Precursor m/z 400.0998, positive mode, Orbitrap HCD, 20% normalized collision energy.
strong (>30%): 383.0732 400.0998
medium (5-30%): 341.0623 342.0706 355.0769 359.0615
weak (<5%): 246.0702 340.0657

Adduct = [M+H]+
Neutral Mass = 399.0921
Fragments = 383.0732 C19H16ClN4OS+; 355.0769 C18H16ClN4S+; 341.0623 C17H14ClN4S+; 246.0702 C12H12N3OS+
Neutral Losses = H3N (ammonia) to 383.0732; CH3NO (formamide (or NH3 + CO)) to 355.0769
Formula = C19H18ClN5OS
Smiles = c1(C)c(C)sc2c1C(c1ccc(Cl)cc1)=NC(CC(N)=O)c1nnc(C)n1-2
